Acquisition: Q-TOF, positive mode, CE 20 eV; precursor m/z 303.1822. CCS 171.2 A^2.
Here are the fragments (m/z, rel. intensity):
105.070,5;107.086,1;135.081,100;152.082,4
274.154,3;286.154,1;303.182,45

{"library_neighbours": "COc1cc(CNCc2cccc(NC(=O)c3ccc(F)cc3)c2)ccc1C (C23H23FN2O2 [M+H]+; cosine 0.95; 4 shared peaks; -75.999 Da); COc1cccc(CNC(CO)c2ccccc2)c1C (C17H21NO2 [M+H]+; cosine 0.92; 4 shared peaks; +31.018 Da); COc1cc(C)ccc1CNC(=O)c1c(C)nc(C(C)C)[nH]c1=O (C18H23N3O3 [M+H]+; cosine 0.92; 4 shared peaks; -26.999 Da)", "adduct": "[M+H]+", "formula": "C16H22N4O2", "smiles": "COc1ccc(C)cc1CNCC1CCOC1c1ncn[nH]1", "name": "rac-[(2-methoxy-5-methylphenyl)methyl]({[(2R,3R)-2-(1H-1,2,4-triazol-5-yl)oxolan-3-yl]methyl})amine"}
